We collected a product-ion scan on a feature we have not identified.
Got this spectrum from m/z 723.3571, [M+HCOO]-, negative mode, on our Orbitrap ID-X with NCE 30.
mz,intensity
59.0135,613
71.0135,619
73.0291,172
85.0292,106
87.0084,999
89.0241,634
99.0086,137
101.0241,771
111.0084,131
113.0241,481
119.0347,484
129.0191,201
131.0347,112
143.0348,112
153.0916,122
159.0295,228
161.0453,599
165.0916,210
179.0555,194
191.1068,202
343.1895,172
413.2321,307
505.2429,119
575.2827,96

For [M+HCOO]- the neutral molecule weighs 723.3571 - 44.9982 = 678.3589.
Mass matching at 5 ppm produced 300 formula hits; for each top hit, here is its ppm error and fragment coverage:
C32H50N6O10 +0.1 ppm, 100%
C38H56F2O4S2 +0.1 ppm, 100%
C40H54O7S -0.2 ppm, 100%
C38H48F2N4O5 -0.6 ppm, 100%
C36H54O12 -3.9 ppm, 100%
Rather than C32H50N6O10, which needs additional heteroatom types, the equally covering C36H54O12 is selected (-3.9 ppm, RDBE 10).
Interpreting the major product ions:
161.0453 C6H9O5-, loss of C31H46O9
119.0347 C4H7O4-, loss of C33H48O10
101.0241 C4H5O3-, loss of C33H50O11
89.0241 C3H5O3-, loss of C34H50O11
87.0084 C3H3O3-, loss of C34H52O11
71.0135 C3H3O2-, loss of C34H52O12
59.0135 C2H3O2-, loss of C35H52O12; acetate or sugar cross-ring ion
Solution: arvenin III (C36H54O12), SMILES CC(C)(O)C=CC(=O)C(C)(O)C1C(O)CC2(C)C3CC=C4C(CC(OC5OC(CO)C(O)C(O)C5O)C(=O)C4(C)C)C3(C)C(=O)CC12C.
Pathway, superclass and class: Terpenoids; Triterpenoids
Which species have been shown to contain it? Picrorhiza kurrooa, Bryonia cretica
